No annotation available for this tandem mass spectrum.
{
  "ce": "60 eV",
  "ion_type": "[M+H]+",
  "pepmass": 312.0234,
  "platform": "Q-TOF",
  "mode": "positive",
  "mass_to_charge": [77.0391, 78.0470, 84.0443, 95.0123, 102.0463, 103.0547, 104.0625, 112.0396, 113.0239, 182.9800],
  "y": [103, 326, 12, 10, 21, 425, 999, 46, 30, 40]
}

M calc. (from [M+H]+): 312.0234 - 1.0073 = 311.0161 Da
The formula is C13H14BrNO3 (+1.3 ppm, RDBE 7).
Annotated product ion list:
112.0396 C5H6NO2+, loss of C8H9BrO
104.0625 C8H8+, loss of C5H7BrNO3
103.0547 C8H7+, loss of C5H8BrNO3
78.0470 C6H6+, loss of C7H9BrNO3
77.0391 C6H5+, loss of C7H10BrNO3; phenyl
Annotation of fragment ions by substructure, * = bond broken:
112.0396 *NC(=O)C1CC1C(*)=O
104.0625 *c1cccc(C(*)C)c1
103.0547 *c1cccc(C(*)C)c1
78.0470 *c1cccc(*)c1
Match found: C13H14BrNO3 / CC(NC(=O)C1CC1C(=O)O)c1cccc(Br)c1
Isomers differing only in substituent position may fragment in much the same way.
